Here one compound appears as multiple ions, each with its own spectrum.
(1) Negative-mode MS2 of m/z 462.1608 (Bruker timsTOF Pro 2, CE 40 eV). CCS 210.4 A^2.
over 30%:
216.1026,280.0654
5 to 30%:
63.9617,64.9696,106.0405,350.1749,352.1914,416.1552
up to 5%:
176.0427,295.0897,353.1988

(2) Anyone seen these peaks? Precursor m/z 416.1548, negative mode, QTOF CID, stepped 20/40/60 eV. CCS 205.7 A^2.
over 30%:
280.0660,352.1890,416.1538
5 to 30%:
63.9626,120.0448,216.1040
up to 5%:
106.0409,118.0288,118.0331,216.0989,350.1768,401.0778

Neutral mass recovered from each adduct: 417.1626 from 462.1608 as [M+HCOO]-, 417.1621 from 416.1548 as [M-H]-.
Composition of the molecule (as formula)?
C22H27NO5S
Q: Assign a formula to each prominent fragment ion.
from the [M+HCOO]- precursor, 352.1914 C22H26NO3-; 280.0654 C13H14NO4S-; 216.1026 C13H14NO2-; 64.9696 HO2S-; 63.9617 O2S-
Output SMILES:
c1cc(OC)ccc1CC(NC(=O)CC1CCS(=O)(=O)C1)c1ccc(OC)cc1
